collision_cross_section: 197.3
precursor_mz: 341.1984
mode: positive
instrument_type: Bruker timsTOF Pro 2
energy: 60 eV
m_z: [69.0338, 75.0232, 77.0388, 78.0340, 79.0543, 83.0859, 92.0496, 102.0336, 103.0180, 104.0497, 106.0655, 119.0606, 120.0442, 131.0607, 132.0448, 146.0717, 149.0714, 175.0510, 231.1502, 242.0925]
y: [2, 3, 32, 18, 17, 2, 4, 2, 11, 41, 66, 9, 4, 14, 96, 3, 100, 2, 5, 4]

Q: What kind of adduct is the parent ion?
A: [M+H]+
Q: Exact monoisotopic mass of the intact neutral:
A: 340.1899
Q: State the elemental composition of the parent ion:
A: C19H25N4O2+
Q: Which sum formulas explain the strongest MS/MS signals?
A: 149.0714 C8H9N2O+; 132.0448 C8H6NO+; 131.0607 C8H7N2+; 106.0655 C7H8N+; 104.0497 C7H6N+; 79.0543 C6H7+; 78.0340 C5H4N+; 77.0388 C6H5+
Q: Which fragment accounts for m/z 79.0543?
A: C6H7+
Q: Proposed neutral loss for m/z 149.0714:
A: C11H16N2O
Q: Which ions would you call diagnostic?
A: 77.0388 = phenyl
Q: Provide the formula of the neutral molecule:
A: C19H24N4O2
Q: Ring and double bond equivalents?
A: 10
Q: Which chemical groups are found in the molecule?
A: amide, aniline nitrogen, benzene ring
Q: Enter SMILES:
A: O=C(NC1CCCCC1)c1ccc(NCc2noc(C3CC3)n2)cc1
